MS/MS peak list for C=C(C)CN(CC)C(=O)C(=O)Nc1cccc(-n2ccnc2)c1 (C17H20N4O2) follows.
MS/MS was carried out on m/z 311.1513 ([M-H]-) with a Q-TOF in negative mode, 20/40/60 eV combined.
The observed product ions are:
major (above 30% of base peak): m/z 158.072,184.052,186.104,311.152
moderate (5-30%): m/z 133.041,152.071,212.120,283.157
